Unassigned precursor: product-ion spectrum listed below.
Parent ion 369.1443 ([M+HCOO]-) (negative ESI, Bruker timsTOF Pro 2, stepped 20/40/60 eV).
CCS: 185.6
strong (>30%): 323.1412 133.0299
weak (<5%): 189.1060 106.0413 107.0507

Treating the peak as [M+HCOO]- leaves a neutral of 369.1443 - 44.9982 = 324.1461 Da.
formula_candidates=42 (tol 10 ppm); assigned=C19H20N2O3; error=-4.0 ppm; rdbe=11
The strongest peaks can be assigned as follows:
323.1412 C19H19N2O3-, loss of formic acid from the adduct (CH2O2)
133.0299 C8H5O2-, loss of C12H16N2O3
Verdict: c1(C)ccccc1C1C(=O)NCCN1C(=O)Cc1cccc(O)c1 (formula C19H20N2O3).
